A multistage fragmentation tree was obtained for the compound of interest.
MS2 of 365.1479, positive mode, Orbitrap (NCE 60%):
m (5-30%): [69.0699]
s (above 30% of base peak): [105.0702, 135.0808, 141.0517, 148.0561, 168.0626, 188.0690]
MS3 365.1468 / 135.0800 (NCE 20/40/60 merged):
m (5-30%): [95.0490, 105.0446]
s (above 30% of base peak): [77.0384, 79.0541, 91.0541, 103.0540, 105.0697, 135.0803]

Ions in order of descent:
C19H20F3N2O2+, minus C10H9F3N2O gives C9H11O+
Question: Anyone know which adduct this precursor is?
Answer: [M+H-H2O]+
Question: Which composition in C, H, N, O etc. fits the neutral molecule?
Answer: C19H21F3N2O3
Question: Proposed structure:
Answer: COc1ccc(CCNC(=O)NCC(O)c2ccc(C(F)(F)F)cc2)cc1
